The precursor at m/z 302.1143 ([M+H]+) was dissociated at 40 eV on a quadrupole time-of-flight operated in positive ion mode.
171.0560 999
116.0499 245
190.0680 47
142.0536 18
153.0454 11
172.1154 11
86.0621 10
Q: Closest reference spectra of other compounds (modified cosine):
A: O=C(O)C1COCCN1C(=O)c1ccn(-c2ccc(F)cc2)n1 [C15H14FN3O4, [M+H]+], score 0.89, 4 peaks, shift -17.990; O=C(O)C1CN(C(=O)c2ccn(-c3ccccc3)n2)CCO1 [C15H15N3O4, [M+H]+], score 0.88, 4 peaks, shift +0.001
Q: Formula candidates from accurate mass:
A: C10H18F3N3O2S (-0.5 ppm), C9H21Cl2N5O2 (-0.7 ppm), C16H11N7 (-1.9 ppm), C15H15N3O4 (+2.5 ppm); 38 CHNOPSFCl formulas within 10 ppm
Q: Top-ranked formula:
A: C15H15N3O4
Q: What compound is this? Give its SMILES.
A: O=C(O)C1COCCN1C(=O)c1ccn(-c2ccccc2)n1
